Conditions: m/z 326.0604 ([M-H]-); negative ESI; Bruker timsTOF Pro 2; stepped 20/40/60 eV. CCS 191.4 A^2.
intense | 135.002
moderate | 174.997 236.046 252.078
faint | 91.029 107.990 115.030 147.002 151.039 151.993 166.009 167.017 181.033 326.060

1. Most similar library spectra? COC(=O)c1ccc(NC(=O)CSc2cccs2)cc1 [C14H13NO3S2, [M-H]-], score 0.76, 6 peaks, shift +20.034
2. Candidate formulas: C16H13N3O3S (-0.3 ppm), C14H7F2N7O (-1.0 ppm), C13H11F2N3O5 (+3.1 ppm), C16H11ClFN5 (-3.1 ppm); 76 CHNOPSFCl formulas within 10 ppm
3. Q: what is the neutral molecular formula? C16H13N3O3S
4. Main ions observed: 174.997 C8H3N2OS-, 135.002 C6H3N2S-, 107.990 C5H2NS-
5. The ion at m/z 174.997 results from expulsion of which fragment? C8H9NO2
6. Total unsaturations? 12
7. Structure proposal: COc1ccc(C(=O)NC(=O)CSc2cc(C#N)ccn2)cc1
